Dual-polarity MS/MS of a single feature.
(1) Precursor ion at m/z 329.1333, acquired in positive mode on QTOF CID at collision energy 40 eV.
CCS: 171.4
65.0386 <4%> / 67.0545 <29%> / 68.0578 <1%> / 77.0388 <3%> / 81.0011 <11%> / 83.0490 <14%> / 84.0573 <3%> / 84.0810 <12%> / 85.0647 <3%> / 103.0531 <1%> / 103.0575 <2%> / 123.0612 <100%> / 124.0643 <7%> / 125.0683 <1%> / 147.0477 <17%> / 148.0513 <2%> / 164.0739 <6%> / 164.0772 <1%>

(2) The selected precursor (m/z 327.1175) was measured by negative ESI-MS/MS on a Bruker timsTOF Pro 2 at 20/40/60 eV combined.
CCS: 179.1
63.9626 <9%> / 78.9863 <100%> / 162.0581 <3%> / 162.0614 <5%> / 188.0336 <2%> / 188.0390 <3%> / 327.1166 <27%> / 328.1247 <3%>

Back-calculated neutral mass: 328.1260 from 329.1333 as [M+H]+; 328.1248 from 327.1175 as [M-H]-.
Question: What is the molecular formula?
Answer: C15H21FN2O3S
Question: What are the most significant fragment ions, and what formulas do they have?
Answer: from the [M+H]+ precursor, 147.0477 C6H11O2S+; 123.0612 C8H8F+; 84.0810 C5H10N+; 83.0490 C5H7O+; 67.0545 C5H7+
Question: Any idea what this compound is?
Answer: 1-[(3-fluoro-4-methylphenyl)methyl]-3-{[1-(methanesulfonylmethyl)cyclopropyl]methyl}urea
Question: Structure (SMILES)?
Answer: O=C(NCc1ccc(C)c(F)c1)NCC1(CS(C)(=O)=O)CC1
